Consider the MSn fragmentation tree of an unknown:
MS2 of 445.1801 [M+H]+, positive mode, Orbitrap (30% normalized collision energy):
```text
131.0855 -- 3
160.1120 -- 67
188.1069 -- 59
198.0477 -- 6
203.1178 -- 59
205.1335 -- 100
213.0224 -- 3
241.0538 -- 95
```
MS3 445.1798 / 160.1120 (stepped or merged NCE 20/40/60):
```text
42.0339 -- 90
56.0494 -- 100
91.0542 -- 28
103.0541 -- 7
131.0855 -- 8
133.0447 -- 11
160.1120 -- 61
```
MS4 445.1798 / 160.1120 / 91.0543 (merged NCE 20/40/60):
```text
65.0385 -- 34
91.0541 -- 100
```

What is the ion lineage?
C23H27ClFN4O2+, minus C12H13ClFN3O2 gives C11H14N+, minus C4H7N gives C7H7+
formula	C23H26ClFN4O2
smiles	NC(=O)C1(c2ccccc2)CCN(C(=O)NC2CCN(c3ccc(Cl)c(F)c3)C2)CC1
